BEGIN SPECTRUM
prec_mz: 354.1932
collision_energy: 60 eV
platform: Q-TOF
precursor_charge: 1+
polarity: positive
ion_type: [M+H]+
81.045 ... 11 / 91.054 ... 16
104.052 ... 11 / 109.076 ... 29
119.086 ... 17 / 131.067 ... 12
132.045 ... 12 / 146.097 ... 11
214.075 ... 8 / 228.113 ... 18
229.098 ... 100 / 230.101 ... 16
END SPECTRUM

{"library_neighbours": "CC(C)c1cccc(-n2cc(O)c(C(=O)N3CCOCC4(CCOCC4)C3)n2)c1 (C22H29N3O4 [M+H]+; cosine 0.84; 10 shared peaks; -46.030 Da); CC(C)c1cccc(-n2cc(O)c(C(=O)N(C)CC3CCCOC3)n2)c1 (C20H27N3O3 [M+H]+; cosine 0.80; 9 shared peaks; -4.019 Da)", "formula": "C19H23N5O2", "fragments": "229.098 C13H13N2O2+, 228.113 C13H14N3O+, 119.086 C9H11+, 109.076 C6H9N2+, 91.054 C7H7+", "smiles": "CC(C)c1cccc(-n2cc(O)c(C(=O)NCCCn3cccn3)n2)c1"}
